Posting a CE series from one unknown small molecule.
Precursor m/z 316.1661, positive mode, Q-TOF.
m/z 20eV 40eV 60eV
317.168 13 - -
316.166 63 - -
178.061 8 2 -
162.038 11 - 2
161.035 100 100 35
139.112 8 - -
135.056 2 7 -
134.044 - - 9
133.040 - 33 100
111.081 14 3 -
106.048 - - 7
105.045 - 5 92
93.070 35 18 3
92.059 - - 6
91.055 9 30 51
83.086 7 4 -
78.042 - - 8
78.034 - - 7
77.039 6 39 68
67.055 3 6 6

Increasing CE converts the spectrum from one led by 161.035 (C8H5N2O2+) to one led by 133.040 (C7H5N2O+).
So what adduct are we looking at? [M+H]+. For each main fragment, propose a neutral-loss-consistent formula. 161.035 C8H5N2O2+, 133.040 C7H5N2O+, 111.081 C7H11O+, 105.045 C6H5N2+, 93.070 C7H9+, 91.055 C7H7+, 77.039 C6H5+. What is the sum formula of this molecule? C17H21N3O3. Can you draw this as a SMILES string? CCOC1CC(NC(=O)c2ccc3[nH]c(=O)[nH]c3c2)C12CCC2.
